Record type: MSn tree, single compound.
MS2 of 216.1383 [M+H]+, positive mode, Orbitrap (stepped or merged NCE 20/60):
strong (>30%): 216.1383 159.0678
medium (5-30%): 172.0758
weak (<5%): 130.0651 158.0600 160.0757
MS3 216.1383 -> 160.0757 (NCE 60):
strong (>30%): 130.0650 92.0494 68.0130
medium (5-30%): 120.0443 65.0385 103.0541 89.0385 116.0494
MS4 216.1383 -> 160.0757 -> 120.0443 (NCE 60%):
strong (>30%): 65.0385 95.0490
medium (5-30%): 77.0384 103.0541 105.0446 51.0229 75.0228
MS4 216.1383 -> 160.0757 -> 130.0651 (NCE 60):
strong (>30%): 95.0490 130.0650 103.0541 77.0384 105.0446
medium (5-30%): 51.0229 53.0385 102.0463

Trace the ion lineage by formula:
C14H18NO+ -(C4H8)-> C10H10NO+ -(C3H4)-> C7H6NO+
C14H18NO+ -(C4H8)-> C10H10NO+ -(CH2O)-> C9H8N+
Elemental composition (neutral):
C14H17NO
Assigned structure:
CCCCCc1cc(=O)c2ccccc2[nH]1
Which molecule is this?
2-Pentyl-1H-quinolin-4-one
